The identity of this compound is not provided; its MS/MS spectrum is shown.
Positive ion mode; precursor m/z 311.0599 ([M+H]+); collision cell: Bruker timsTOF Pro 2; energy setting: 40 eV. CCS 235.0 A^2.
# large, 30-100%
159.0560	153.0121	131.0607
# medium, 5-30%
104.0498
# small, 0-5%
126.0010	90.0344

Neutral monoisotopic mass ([M+H]+): 311.0599 - 1.0073 = 310.0526 Da
Formula: C15H10N4O2S, +0.6 ppm, RDBE 13 (one of 82 candidates at 10 ppm).
Product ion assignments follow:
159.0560 C9H7N2O+, loss of C6H4N2OS
153.0121 C6H5N2OS+, loss of C9H6N2O
131.0607 C8H7N2+, loss of C7H4N2O2S
Substructure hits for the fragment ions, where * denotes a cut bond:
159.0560 *Cc1nc2ccccc2[nH]c1=O
153.0121 *n1cnc2ccsc2c1=O
Best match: 3-({4-oxo-3H,4H-thieno[3,2-d]pyrimidin-3-yl}methyl)-1,2-dihydroquinoxalin-2-one (C15H10N4O2S), SMILES c12ccccc1nc(Cn1cnc3ccsc3c1=O)c(=O)[nH]2
